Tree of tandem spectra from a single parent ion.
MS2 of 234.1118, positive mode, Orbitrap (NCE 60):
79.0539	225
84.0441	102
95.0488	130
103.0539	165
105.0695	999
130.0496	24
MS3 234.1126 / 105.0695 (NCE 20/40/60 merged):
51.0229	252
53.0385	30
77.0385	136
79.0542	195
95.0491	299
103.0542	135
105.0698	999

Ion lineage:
C13H16NO3+, minus C5H7NO3 gives C8H9+
Adduct	[M+H]+
Formula	C13H15NO3
Name	5-oxo-1-(1-phenylethyl)pyrrolidine-3-carboxylic acid
Smiles	CC(c1ccccc1)N1CC(C(=O)O)CC1=O
